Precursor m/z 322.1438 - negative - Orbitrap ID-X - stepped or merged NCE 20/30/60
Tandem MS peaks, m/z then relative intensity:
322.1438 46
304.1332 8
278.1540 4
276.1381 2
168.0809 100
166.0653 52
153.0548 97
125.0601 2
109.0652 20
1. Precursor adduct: [M-H]-
2. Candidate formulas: C18H23F2NS (-2.6 ppm), C20H21NO3 (-3.3 ppm), C10H22ClF4N5 (+3.4 ppm), C18H20F3NO (+4.3 ppm); 18 CHNOPSFCl formulas within 5 ppm
3. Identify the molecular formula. C20H21NO3
4. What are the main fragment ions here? 304.1332 C20H18NO2-, 168.0809 C12H10N-, 166.0653 C12H8N-, 153.0548 C8H9O3-, 109.0652 C7H9O-
5. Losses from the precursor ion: H2O (water) to 304.1332
6. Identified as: 2-[([1,1'-biphenyl]-2-ylamino)carbonyl]cyclohexanecarboxylic acid
7. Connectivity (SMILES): O=C(O)C1CCCCC1C(=O)Nc1ccccc1-c1ccccc1
